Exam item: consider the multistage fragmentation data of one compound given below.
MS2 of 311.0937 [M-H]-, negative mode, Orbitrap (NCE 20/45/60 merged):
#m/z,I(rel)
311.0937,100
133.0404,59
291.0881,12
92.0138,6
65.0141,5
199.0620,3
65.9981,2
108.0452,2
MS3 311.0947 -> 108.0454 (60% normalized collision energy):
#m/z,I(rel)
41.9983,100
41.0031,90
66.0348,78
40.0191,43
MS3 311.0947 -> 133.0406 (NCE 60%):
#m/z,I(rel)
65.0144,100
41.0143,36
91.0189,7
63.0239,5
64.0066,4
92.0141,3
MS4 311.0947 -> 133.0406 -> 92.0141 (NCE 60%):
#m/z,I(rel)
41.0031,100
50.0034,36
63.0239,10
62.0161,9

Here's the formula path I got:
C16H12FN4O2- -(C10H6FN3O)-> C6H6NO-
{"formula": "C16H13FN4O2", "smiles": "Oc1cccc(Nc2ncc(F)c(Nc3cccc(O)c3)n2)c1"}
